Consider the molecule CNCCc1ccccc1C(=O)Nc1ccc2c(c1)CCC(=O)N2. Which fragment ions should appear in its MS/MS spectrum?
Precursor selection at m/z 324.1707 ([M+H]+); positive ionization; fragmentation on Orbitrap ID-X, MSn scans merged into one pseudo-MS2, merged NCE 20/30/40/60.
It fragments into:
# MZ, intensity
95.049, 25
103.054, 90
105.070, 48
131.049, 82
144.081, 37
162.091, 92
293.128, 100
324.171, 19
